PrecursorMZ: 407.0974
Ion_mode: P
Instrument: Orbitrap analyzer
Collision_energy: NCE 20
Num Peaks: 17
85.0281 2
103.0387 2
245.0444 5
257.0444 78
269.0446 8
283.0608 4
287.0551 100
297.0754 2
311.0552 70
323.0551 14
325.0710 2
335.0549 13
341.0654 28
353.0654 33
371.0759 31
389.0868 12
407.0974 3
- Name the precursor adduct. [M+H]+
- Formula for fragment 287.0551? C15H11O6+
- Best-fit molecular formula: C19H18O10
- Structural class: Benzopyrans
- Natural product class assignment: Shikimates and Phenylpropanoids; Xanthones
- Identify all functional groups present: phenol, alcohol, benzene ring
- SMILES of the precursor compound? O=c1c2cc(O)ccc2oc2cc(O)c(C3OC(CO)C(O)C(O)C3O)c(O)c12
- Can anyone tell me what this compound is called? Neolancerin
